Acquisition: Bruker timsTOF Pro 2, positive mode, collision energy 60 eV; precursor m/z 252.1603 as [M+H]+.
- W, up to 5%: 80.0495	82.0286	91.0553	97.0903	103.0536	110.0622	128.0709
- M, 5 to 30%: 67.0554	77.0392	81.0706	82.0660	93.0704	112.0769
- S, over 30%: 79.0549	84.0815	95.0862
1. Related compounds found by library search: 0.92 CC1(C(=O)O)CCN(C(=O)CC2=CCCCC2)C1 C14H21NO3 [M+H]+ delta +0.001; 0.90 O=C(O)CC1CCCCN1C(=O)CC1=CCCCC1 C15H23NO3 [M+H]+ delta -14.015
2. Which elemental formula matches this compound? C14H21NO3
3. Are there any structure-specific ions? 84.0815 = tetrahydropyridinium (piperidine type)
4. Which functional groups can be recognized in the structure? carboxylic acid; amide; piperidine
5. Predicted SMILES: O=C(O)C1CCCN(C(=O)CC2=CCCCC2)C1
6. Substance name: 1-[2-(cyclohex-1-en-1-yl)acetyl]piperidine-3-carboxylic acid
